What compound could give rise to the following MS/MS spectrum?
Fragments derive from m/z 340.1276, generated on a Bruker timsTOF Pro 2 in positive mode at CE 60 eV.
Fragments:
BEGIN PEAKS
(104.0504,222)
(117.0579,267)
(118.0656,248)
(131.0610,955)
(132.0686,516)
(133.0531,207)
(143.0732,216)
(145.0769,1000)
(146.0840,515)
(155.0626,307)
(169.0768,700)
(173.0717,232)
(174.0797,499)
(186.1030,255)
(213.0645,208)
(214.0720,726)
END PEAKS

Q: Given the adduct [M+H]+, what is the neutral mass? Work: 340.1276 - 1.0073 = 339.1203 Da.
We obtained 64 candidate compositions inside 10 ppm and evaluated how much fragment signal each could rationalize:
C11H14FN9O3 -0.1 ppm, 100%
C12H18N7O3P -1.6 ppm, 100%
C16H16F3N3O2 +2.5 ppm, 100%
Equal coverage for C16H16F3N3O2 and C11H14FN9O3 in the MS/MS; the formula we report is C16H16F3N3O2 (+2.5 ppm, RDBE 9).
Given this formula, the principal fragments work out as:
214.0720 C10H9F3N2+, loss of C6H8NO2
186.1030 C11H12N3+, loss of C5H5F3O2
146.0840 C9H10N2+, loss of C7H7F3NO2
132.0686 C8H8N2+, loss of C8H9F3NO2
118.0656 C8H8N+, loss of C8H9F3N2O2
Annotation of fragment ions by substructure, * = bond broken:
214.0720 *N1CCN(CC(F)(F)F)c2ccccc21
146.0840 *CN1CCN(*)c2ccccc21
132.0686 *N1CCN(*)c2ccccc21
Formula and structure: C16H16F3N3O2; Cc1nc(C)c(C(=O)N2CCN(CC(F)(F)F)c3ccccc32)o1
